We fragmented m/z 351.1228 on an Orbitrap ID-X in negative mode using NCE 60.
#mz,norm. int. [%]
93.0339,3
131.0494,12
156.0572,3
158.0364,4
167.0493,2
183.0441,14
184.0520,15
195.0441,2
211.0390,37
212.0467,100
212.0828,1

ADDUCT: [M-H]-
NEUTRAL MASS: 352.1311
FORMULA: C21H20O5
FRAGMENTS: 212.0467 C13H8O3-; 211.0390 C13H7O3-; 184.0520 C12H8O2-
SMILES: C#CCOc1ccc(C(=O)c2ccc(OCCCCC(=O)O)cc2)cc1
NAME: 5-(4-(4-(Prop-2-yn-1-yloxy)benzoyl)phenoxy)pentanoic acid
